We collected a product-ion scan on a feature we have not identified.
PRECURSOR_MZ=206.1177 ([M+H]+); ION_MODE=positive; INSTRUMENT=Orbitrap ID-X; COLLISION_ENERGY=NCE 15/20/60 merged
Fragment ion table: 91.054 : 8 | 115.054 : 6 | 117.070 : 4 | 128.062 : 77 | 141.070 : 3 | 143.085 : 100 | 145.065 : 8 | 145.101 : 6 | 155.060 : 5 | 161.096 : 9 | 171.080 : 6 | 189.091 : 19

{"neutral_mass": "205.1103", "fragments": "189.091 C12H13O2+, 143.085 C11H11+, 128.062 C10H8+", "formula": "C12H15NO2", "rdbe": "6", "smiles": "c1ccc2c(c1)C(N)(C(=O)O)CCCC2"}
